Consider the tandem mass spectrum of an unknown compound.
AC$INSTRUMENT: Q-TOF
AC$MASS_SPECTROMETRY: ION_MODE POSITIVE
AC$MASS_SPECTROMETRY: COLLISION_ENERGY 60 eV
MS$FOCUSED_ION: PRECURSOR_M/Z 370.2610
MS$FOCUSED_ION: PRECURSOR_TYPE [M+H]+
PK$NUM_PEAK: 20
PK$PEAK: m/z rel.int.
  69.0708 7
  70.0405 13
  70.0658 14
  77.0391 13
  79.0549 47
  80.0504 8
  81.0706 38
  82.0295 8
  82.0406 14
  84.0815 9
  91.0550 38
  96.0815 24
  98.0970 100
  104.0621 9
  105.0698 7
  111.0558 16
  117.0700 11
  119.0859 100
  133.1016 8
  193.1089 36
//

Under [M+H]+, neutral M equals 370.2610 - 1.0073 = 369.2537 Da.
The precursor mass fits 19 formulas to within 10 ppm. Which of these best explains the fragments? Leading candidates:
C18H32FN5O2 -0.8 ppm, 100%
C19H36N3O2P -2.1 ppm, 100%
C21H31N5O +2.3 ppm, 100%
Coverage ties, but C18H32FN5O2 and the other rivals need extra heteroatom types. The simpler C21H31N5O is right (+2.3 ppm; RDBE 9).
Peak-by-peak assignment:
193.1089 C9H13N4O+, loss of C12H19N
119.0859 C9H11+, loss of C12H21N5O
98.0970 C6H12N+, loss of C15H20N4O
96.0815 C6H10N+, loss of C15H22N4O
91.0550 C7H7+, loss of C14H25N5O; benzyl/tropylium
81.0706 C6H9+, loss of C15H23N5O
79.0549 C6H7+, loss of C15H25N5O
Cleaved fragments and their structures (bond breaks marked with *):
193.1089 *C(=O)N1CCCC(Cn2ccnn2)C1
119.0859 *c1ccc(C(*)(C)C)cc1
98.0970 *CC1CCCN(*)C1
96.0815 *CC1CCCN(*)C1
Hit: N-[2-(4-ethylphenyl)-2-methylpropyl]-3-[(1H-1,2,3-triazol-1-yl)methyl]piperidine-1-carboxamide, C21H31N5O, C1C(Cn2ccnn2)CCCN1C(=O)NCC(C)(C)c1ccc(CC)cc1
FYI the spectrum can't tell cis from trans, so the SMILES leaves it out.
